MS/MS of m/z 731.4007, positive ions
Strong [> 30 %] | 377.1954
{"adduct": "[2M+Na]+", "formula": "C20H26N4O2", "fragments": "377.1954 C20H26N4NaO2+", "instrument": "Bruker timsTOF Pro 2", "collision_energy": "40 eV", "ccs": "287.3"}
